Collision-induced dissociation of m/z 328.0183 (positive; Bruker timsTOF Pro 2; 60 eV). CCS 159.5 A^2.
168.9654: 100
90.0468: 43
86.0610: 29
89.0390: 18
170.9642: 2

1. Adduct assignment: [M+H]+
2. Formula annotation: C13H14BrNO4
3. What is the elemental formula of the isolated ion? C13H15BrNO4+
4. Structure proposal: O=C(O)C1COCCN1C(=O)Cc1ccccc1Br
